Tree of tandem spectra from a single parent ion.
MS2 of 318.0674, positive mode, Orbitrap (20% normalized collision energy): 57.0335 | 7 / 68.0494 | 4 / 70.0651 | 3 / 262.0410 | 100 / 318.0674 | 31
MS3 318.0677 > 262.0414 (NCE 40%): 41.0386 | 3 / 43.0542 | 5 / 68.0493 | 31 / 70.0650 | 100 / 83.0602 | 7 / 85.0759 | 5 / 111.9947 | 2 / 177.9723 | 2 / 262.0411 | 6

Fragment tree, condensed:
C12H17ClN3O3S+ -(C3H4O)-> C9H13ClN3O2S+
Q: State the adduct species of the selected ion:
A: [M+H]+
Q: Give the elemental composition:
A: C12H16ClN3O3S
Q: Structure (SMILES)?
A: c1ncc(Cl)cc1S(=O)(=O)NC1CCN(C(=O)CC)C1
